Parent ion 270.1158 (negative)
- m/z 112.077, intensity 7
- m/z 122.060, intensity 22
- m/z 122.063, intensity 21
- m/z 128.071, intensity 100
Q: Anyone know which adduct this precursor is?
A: [M-H]-
Q: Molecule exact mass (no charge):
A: 271.1242
Q: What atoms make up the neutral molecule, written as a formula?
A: C13H21NO3S
Q: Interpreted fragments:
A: 128.071 C6H10NO2-, 122.060 C7H8NO-, 112.077 C6H10NO-
Q: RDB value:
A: 4
Q: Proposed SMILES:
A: C1CC(C)(C(=O)O)CN1C(=O)CC1CCSCC1
Q: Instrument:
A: Bruker timsTOF Pro 2
Q: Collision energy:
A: 60 eV
Q: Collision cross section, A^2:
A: 165.6
